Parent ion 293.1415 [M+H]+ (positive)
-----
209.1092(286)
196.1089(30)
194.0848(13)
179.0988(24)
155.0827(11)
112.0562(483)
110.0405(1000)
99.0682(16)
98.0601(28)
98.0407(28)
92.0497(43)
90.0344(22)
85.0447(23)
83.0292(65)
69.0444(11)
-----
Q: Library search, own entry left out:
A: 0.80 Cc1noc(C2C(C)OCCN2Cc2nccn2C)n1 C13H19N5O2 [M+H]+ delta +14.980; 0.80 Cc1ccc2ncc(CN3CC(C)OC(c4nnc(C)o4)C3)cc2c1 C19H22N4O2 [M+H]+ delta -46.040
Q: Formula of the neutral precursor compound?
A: C14H17FN4O2
Q: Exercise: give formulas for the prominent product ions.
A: 209.1092 C11H14FN2O+; 112.0562 C6H7FN+; 110.0405 C6H5FN+; 92.0497 C6H6N+
Q: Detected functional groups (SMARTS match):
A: tertiary amine; pyridine; morpholine; aryl fluoride
Q: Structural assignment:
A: C(c1cncc(F)c1)N1CCOC(C)C1c1nc(C)no1
Q: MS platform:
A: Bruker timsTOF Pro 2
Q: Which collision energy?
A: 40 eV
Q: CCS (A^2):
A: 162.5
